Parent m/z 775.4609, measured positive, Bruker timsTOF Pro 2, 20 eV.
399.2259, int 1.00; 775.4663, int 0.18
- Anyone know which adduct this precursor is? [2M+Na]+
- Elemental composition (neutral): C21H32N2O4
